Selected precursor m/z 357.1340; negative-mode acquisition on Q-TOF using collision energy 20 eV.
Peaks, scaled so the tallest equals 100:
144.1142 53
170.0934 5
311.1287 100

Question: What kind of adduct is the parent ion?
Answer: [M+HCOO]-
Question: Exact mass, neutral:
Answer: 312.1353
Question: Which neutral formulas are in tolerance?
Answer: C14H21ClN4O2 (+1.6 ppm), C12H26ClN2O3P (-3.7 ppm), C9H21FN6O3S (-7.0 ppm), C15H24N2OS2 (+8.9 ppm), C12H20ClF3N4 (+9.4 ppm); 39 CHNOPSFCl formulas within 10 ppm
Question: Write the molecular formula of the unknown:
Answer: C14H21ClN4O2
Question: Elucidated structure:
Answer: O=C(NCC(=O)NCC(C)(C)N)NCc1ccc(Cl)cc1
